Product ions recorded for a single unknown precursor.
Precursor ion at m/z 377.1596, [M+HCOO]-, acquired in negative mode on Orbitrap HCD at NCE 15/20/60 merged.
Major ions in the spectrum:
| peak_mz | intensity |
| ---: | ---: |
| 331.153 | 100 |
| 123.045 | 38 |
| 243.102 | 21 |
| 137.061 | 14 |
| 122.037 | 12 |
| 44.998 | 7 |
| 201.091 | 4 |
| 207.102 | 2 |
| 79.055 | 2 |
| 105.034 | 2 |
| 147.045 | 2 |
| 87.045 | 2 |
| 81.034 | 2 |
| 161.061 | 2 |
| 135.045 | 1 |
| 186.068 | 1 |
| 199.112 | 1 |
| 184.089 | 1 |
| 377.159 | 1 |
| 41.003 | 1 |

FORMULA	C19H24O5
SMILES	Cc1cc(O)cc(Oc2cc(C)c(CC(O)C(C)(C)O)c(O)c2)c1
